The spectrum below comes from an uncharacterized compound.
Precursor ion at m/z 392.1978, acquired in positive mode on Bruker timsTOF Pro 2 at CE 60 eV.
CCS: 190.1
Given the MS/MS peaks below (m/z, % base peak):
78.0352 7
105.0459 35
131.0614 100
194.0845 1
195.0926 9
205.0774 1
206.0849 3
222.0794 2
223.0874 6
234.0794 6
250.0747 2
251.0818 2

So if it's [M+H]+, the molecule itself is 392.1978 - 1.0073 = 391.1905 Da.
Mass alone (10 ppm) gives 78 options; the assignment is C23H25N3O3, error +2.4 ppm, RDBE 13.
Observed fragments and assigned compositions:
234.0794 C15H10N2O+, loss of C8H16NO2
223.0874 C14H11N2O+, loss of C9H15NO2
195.0926 C13H11N2+, loss of C10H15NO3
131.0614 C8H7N2+, loss of C15H19NO3
78.0352 C5H4N+, loss of C18H22N2O3
Substructures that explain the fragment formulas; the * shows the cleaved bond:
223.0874 *c1cccc(OCc2cn3ccccc3n2)c1
131.0614 *Cc1cn2ccccc2n1
This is N-cyclopropyl-3-({imidazo[1,2-a]pyridin-2-yl}methoxy)-N-[(oxolan-3-yl)methyl]benzamide (C23H25N3O3): O=C(c1cccc(OCc2cn3ccccc3n2)c1)N(CC1CCOC1)C1CC1
Alternative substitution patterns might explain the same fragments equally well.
